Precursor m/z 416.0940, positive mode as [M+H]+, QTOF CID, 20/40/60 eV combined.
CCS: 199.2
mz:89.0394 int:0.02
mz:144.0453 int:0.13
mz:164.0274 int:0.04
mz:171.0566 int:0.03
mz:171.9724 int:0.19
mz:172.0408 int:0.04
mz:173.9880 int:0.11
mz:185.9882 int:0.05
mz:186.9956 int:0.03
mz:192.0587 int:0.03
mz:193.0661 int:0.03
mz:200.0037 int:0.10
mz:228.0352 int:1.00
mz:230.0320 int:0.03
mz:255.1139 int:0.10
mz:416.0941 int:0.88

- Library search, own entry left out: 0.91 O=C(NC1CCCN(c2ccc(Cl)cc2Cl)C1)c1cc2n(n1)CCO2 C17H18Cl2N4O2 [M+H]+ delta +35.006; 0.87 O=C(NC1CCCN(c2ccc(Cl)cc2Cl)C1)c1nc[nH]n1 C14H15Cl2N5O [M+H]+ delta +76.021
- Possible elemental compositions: C21H19Cl2N3O2 (+3.1 ppm), C13H22FN3O7S2 (-3.8 ppm), C17H17N7O2S2 (-4.3 ppm); 223 CHNOPSFCl formulas within 10 ppm
- Predicted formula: C21H19Cl2N3O2
- Annotated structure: O=C(NC1CCCN(c2ccc(Cl)cc2Cl)C1)c1cc2ccccc2c(=O)[nH]1
